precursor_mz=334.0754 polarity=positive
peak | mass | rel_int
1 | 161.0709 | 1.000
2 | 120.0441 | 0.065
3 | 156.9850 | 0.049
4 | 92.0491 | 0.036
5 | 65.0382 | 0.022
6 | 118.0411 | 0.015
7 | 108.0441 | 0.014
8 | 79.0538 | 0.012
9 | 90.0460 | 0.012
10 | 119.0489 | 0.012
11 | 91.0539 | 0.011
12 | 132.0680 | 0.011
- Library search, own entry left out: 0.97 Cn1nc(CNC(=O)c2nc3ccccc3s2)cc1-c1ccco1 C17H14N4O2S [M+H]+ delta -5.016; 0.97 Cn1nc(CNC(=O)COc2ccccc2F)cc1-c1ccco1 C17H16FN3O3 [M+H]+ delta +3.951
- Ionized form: [M+H]+
- What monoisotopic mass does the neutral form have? 333.0680
- Composition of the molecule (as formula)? C16H13ClFN3O2
- Major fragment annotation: 161.0709 C9H9N2O+; 156.9850 C7H3ClFO+; 120.0441 C7H6NO+
- What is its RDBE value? 11
- What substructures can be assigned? amide; benzene ring; furan; pyrazole; aryl fluoride; aryl chloride
- Inferred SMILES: c1(C(=O)NCc2cc(-c3ccco3)n(C)n2)ccc(F)cc1Cl
- Which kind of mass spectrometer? Orbitrap ID-X
- Collision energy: NCE 60
